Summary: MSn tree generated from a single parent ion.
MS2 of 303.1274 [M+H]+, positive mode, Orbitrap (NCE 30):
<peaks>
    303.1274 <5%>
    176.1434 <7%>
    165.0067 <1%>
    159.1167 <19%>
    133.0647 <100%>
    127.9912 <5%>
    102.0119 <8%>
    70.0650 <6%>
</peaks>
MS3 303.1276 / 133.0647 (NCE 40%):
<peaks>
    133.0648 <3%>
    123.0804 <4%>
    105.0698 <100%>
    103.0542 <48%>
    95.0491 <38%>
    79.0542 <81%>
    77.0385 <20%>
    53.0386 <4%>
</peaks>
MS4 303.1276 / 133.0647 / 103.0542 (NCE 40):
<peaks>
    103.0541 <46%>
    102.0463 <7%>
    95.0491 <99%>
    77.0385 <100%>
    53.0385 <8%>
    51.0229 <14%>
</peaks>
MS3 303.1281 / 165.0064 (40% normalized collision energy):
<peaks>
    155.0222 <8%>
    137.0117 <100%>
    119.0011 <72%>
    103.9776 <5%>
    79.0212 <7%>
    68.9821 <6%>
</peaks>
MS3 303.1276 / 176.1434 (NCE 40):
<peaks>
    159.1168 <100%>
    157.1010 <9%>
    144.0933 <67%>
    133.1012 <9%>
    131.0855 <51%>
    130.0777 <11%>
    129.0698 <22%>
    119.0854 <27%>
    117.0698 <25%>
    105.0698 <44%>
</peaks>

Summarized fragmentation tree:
C15H19N4OS+, minus C3HN3OS gives C12H18N+
Question: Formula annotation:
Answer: C15H18N4OS
Question: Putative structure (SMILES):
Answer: O=C(Nc1cnns1)N1CCCC1c1cc(C)ccc1C
